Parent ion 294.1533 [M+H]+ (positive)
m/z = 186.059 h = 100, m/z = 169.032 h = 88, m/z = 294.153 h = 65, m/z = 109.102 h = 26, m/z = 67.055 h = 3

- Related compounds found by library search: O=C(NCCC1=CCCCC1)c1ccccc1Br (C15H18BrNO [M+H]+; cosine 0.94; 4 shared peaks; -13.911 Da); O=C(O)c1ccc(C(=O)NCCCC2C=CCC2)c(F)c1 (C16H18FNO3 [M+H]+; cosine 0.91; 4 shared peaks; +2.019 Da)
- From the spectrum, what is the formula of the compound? C16H23NO2S
- Canonical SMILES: CS(=O)(=O)c1cccc(CNC2CC3CCC(C3)C2)c1
- Instrument: Bruker timsTOF Pro 2
- Which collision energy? 20 eV
- Collision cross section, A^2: 176.3
